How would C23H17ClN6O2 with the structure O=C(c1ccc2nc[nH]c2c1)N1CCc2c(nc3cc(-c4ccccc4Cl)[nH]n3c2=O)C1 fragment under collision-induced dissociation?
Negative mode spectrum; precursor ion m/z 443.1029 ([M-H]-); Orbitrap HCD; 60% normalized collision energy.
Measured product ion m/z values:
# High
299.0705 [C15H12ClN4O-]; 271.0645 [C15H12ClN2O-]; 244.0536; 242.0380; 117.0460 [C7H5N2-]
# Mid
297.0551 [C15H10ClN4O-]; 160.0518 [C8H6N3O-]; 41.9984 [CNO-]
